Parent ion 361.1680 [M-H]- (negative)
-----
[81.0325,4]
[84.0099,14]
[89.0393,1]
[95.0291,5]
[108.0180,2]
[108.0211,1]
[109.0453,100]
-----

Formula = C18H23FN4O3
Fragments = 109.0453 C7H6F-; 95.0291 C6H4F-
Groups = alcohol, urea, benzene ring, pyrazole, aryl fluoride
Smiles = O=C(NCC(O)Cc1cccc(F)c1)Nc1cnn(CC2CCCO2)c1
Instrument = Bruker timsTOF Pro 2
Collision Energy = 60 eV
Ccs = 196.1
